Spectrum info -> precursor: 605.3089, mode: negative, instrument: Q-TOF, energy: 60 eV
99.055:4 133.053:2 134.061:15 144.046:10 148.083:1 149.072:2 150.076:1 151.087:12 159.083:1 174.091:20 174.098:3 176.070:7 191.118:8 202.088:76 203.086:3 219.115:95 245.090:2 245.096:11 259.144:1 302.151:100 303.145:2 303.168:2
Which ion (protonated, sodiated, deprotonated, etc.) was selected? [2M-H]-. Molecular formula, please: C16H21N3O3. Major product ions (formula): 302.151 C16H20N3O3-, 219.115 C12H15N2O2-, 202.088 C12H12NO2-, 174.091 C11H12NO-, 134.061 C8H8NO-. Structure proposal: CCC1Oc2cc(C(C)NC(=O)NC3CC3)ccc2NC1=O.
